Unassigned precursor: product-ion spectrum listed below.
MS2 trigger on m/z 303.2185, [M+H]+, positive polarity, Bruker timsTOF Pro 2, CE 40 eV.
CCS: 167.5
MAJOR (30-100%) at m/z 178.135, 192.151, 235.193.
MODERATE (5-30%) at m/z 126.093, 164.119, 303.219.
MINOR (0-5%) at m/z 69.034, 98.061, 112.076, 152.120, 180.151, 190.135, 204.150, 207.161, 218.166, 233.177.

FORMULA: C17H26N4O
GROUPS: amide; pyrimidine
SMILES: N1(c2nc(CC)cc(CC)n2)CCCN(C(=O)C2CC2)CC1
